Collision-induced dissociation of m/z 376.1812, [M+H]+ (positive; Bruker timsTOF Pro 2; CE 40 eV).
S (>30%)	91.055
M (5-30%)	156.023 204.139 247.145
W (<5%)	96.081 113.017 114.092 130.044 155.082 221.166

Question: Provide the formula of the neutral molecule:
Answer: C18H25N5O2S
Question: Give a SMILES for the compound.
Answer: CCc1nnc(NC(=O)NC2CN(Cc3ccccc3)CCC2CO)s1
